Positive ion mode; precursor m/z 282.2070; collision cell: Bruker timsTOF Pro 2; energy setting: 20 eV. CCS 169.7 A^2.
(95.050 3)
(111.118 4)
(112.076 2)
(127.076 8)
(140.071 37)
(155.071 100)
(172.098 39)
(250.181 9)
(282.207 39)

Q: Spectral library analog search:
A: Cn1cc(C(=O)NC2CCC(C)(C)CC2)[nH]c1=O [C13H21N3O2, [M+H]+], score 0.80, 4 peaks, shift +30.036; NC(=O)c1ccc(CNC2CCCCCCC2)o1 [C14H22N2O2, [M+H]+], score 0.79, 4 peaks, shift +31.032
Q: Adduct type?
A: [M+H]+
Q: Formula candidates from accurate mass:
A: C16H27NO3 (+2.2 ppm), C14H29F2NS (+3.0 ppm), C10H28N5O2P (+5.9 ppm), C14H24FN5 (-6.6 ppm); 8 CHNOPSFCl formulas within 10 ppm
Q: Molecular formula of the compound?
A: C16H27NO3
Q: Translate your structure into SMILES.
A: COC(=O)C1CCC(C(=O)NC2(C)CCC(C)CC2)C1
